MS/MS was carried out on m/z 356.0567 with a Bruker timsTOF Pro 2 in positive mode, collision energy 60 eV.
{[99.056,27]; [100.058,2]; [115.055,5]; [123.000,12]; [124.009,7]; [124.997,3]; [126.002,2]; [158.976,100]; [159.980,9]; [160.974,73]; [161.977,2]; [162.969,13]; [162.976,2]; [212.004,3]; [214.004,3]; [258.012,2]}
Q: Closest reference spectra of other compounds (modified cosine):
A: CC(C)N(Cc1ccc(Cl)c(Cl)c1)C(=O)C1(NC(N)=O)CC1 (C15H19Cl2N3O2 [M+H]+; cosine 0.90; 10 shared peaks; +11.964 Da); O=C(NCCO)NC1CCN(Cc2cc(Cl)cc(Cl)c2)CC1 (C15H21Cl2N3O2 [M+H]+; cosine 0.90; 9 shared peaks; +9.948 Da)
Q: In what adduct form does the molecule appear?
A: [M+H]+
Q: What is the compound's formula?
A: C15H15Cl2N3O3
Q: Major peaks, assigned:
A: 158.976 C7H5Cl2+, 123.000 C7H4Cl+, 99.056 C4H7N2O+
Q: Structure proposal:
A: Cc1cc(NC(=O)CN(C)C(=O)Cc2ccc(Cl)c(Cl)c2)no1
